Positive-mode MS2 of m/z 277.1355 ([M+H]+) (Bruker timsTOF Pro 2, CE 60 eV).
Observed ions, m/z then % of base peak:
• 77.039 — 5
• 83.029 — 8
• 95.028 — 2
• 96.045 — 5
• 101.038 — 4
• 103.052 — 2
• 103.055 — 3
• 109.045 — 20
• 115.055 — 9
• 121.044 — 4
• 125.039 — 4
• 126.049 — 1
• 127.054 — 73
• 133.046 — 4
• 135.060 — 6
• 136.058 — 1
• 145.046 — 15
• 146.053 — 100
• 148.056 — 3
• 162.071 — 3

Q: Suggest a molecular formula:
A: C15H17FN2O2
Q: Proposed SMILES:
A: Cc1oncc1CN1CC(O)CC1c1ccc(F)cc1
